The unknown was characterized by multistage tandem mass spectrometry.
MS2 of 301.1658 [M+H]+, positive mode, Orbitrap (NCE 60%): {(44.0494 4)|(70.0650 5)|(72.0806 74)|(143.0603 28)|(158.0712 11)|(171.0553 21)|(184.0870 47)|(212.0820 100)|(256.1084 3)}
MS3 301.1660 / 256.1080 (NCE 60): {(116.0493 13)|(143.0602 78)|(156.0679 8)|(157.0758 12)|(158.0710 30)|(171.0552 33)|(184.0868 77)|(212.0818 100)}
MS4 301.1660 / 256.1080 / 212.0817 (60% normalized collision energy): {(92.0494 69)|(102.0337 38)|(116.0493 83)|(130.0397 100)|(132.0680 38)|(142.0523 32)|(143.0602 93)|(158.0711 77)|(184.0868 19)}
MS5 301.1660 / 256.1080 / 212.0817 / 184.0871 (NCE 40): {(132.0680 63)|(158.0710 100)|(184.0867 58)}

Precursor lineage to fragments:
C16H21N4O2+, minus C2H7N gives C14H14N3O2+, minus C2H4O gives C12H10N3O+, minus CO gives C11H10N3+
FORMULA	C16H20N4O2
SMILES	Cc1nn2c3ccccc3n(C)c2c1C(=O)OCCN(C)C
